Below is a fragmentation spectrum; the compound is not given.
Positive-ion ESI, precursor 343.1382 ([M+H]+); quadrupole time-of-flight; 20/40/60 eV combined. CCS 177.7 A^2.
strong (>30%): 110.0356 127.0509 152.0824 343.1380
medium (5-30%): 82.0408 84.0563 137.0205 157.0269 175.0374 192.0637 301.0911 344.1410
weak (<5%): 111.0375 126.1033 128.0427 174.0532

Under [M+H]+, neutral M equals 343.1382 - 1.0073 = 342.1309 Da.
Elemental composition C15H17F3N4O2 (+1.6 ppm, RDBE 8), picked from 68 formulas within 10 ppm.
Given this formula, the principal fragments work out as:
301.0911 C12H12F3N4O2+, loss of propene (C3H6)
192.0637 C8H9F3NO+, loss of C7H9N3O
175.0374 C8H6F3O+, loss of C7H12N4O
174.0532 C8H7F3N+, loss of C7H11N3O2
157.0269 C8H4F3+, loss of C7H14N4O2
152.0824 C7H10N3O+, loss of C8H8F3NO
84.0563 C3H6N3+, loss of C12H12F3NO2
Cleaved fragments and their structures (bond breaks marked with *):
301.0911 *n1nccc1NC(=O)NC(CO)c1cc(F)c(F)c(F)c1
192.0637 *NC(CO)c1cc(F)c(F)c(F)c1
175.0374 *C(CO)c1cc(F)c(F)c(F)c1
174.0532 *CC(N*)c1cc(F)c(F)c(F)c1
It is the C15H17F3N4O2 compound drawn as CC(C)n1nccc1NC(=O)NC(CO)c1cc(F)c(F)c(F)c1.
